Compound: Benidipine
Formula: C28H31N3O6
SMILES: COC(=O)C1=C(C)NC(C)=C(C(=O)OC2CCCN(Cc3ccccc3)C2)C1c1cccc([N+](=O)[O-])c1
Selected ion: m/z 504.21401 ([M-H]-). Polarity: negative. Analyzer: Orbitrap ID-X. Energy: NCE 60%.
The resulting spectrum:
[45.99290,100][NO2-]  [82.00533,4]  [92.02607,64]  [95.01314,7][C5H3O2-]  [108.02097,11]  [122.02401,19][C6H4NO2-]  [149.04740,6][C8H7NO2-]  [150.05495,4][C8H8NO2-]  [164.07068,9][C9H10NO2-]  [224.07048,14][C14H10NO2-]
[239.04475,6][C13H7N2O3-]  [265.07221,4]
